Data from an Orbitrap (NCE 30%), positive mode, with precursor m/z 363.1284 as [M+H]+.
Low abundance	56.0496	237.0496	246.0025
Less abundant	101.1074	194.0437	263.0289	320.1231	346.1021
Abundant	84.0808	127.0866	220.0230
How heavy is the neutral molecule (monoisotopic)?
362.1213
Give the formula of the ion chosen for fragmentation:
C17H20FN4O2S+
Label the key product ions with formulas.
220.0230 C11H7FNOS+, 127.0866 C6H11N2O+, 84.0808 C5H10N+
Substructure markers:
84.0808 = tetrahydropyridinium (piperidine type)
Identify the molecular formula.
C17H19FN4O2S
Sum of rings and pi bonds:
10
Inferred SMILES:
NC(=O)Nc1cc(-c2cccc(F)c2)sc1C(=O)NC1CCCNC1
